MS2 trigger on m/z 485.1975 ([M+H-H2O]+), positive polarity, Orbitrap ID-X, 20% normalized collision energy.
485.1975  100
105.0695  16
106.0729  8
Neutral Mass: 502.2005
Formula: C31H26N4O3
Smiles: Cc1c(-c2ccc(C(N)=O)c3[nH]c4cc(C(C)(C)O)ccc4c23)cccc1-n1cnc2ccccc2c1=O
